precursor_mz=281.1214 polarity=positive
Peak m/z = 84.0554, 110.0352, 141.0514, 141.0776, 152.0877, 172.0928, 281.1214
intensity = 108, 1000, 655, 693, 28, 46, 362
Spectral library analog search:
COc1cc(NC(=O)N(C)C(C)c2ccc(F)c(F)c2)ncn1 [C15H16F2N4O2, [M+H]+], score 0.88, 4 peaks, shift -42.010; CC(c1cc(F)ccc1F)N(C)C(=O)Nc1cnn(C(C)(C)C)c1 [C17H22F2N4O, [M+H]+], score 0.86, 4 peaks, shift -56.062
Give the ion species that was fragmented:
[M+H]+
Enter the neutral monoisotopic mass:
280.1136
Neutral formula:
C13H14F2N4O
Which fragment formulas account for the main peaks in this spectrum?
172.0928 C9H12F2N+, 141.0776 C5H9N4O+, 141.0514 C8H7F2+, 110.0352 C4H4N3O+, 84.0554 C3H6N3+
In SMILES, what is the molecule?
CC(c1ccc(F)c(F)c1)N(C)C(=O)Nc1cn[nH]c1
Which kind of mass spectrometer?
Bruker timsTOF Pro 2
CE:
20 eV
CCS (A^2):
170.2
